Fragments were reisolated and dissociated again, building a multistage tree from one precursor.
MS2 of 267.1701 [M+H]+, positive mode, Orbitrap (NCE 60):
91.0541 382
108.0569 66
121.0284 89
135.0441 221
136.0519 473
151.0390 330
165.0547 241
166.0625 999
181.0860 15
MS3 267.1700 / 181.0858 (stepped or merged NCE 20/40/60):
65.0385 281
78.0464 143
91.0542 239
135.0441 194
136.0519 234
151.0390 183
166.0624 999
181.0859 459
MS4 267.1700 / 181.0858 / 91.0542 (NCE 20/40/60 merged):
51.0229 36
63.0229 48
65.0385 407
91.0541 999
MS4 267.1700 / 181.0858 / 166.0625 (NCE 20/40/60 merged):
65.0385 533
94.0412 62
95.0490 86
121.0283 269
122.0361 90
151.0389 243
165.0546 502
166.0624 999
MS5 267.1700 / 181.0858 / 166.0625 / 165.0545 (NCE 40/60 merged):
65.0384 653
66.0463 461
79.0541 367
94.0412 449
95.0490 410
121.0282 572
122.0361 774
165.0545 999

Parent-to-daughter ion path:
C14H23N2O3+, minus C4H10N2 gives C10H13O3+, minus C3H6O3 gives C7H7+
C14H23N2O3+, minus C4H10N2 gives C10H13O3+, minus CH3 gives C9H10O3+, minus H gives C9H9O3+
FORMULA: C14H22N2O3
CLASS: Benzenoids > Benzene and substituted derivatives > Phenylmethylamines
NAME: Trimetazidine
SMILES: COc1ccc(CN2CCNCC2)c(OC)c1OC
